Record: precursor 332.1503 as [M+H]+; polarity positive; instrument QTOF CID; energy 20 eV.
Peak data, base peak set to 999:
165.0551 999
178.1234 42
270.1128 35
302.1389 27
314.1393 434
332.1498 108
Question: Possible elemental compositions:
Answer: C18H21NO5 (+3.2 ppm), C16H18FN5O2 (-4.3 ppm), C13H22ClN5O3 (+5.8 ppm), C13H21F4NO4 (+7.1 ppm); 42 CHNOPSFCl formulas within 10 ppm
Question: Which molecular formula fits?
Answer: C18H21NO5
Question: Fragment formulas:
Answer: 314.1393 C18H20NO4+; 270.1128 C16H16NO3+; 165.0551 C9H9O3+
Question: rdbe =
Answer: 9
Question: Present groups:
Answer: amide; alcohol; methoxy; benzene ring
Question: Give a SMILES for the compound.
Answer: c1(OC)ccc(C(=O)Nc2ccc(OCC)c(CO)c2)c(OC)c1
